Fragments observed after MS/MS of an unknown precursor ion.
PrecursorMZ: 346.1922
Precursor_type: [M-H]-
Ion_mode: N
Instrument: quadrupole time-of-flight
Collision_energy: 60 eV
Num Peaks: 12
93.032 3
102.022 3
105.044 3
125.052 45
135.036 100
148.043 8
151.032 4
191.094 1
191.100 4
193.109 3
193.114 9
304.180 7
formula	C19H26FN3O2
smiles	CC(=O)N1CCC(C(=O)Nc2cc(F)ccc2N2CCCCC2)CC1
